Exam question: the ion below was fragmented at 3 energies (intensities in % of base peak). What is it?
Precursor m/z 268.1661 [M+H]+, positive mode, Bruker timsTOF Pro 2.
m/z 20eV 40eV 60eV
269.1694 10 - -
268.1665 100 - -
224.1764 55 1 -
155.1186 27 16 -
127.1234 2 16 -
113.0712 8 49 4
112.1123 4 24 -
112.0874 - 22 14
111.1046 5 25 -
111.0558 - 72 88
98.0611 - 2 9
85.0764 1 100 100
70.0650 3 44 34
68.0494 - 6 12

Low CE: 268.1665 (C13H22N3O3+) most intense. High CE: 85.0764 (C4H9N2+) most intense.
fragments	224.1764 C12H22N3O+; 155.1186 C8H15N2O+; 127.1234 C7H15N2+; 113.0712 C5H9N2O+; 112.1123 C7H14N+; 111.1046 C7H13N+; 111.0558 C5H7N2O+; 85.0764 C4H9N2+
formula	C13H21N3O3
name	3-(2-oxo-5-propyl-2,3-dihydro-1,3,4-oxadiazol-3-yl)-1-(propan-2-yl)piperidin-2-one
smiles	C1CC(n2nc(CCC)oc2=O)C(=O)N(C(C)C)C1
